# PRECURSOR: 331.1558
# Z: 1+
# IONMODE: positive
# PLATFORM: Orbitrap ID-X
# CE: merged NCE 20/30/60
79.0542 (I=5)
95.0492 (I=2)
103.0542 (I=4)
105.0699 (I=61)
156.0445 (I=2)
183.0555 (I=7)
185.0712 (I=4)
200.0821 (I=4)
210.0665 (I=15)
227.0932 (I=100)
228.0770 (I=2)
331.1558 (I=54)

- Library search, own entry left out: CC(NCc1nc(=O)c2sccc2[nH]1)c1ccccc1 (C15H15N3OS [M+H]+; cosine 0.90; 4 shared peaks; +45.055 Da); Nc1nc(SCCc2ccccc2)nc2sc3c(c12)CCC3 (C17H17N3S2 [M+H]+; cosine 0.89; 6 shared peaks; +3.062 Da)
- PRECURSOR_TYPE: [M+H]+
- Give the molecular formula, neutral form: C20H18N4O
- Fragment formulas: 227.0932 C12H11N4O+; 210.0665 C12H8N3O+; 105.0699 C8H9+
- Functional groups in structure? phenol, benzene ring, pyrimidine
- Compound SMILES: CC(Nc1ncnc2[nH]c(-c3ccc(O)cc3)cc12)c1ccccc1
